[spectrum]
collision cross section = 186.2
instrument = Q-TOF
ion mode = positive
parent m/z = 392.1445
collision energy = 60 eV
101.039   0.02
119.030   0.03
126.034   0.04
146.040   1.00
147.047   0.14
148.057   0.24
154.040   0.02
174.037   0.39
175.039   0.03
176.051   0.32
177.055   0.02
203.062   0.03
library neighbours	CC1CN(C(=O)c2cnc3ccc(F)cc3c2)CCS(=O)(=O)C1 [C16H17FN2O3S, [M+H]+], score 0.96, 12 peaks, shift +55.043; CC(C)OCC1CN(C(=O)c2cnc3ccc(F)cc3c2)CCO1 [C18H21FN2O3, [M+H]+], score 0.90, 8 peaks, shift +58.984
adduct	[M+H]+
neutral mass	391.1366
candidate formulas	C12H22FN9OS2 (-0.1 ppm), C19H22FN3O3S (+1.6 ppm), C19H25ClF3NS (+6.1 ppm), C12H23ClN9O2P (-7.3 ppm); 123 CHNOPSFCl formulas within 10 ppm
formula	C19H22FN3O3S
smiles	O=C(c1cnc2ccc(F)cc2c1)N1CCC(N2CCS(=O)(=O)CC2)CC1
name	4-[1-(6-fluoroquinoline-3-carbonyl)piperidin-4-yl]-1lambda6-thiomorpholine-1,1-dione
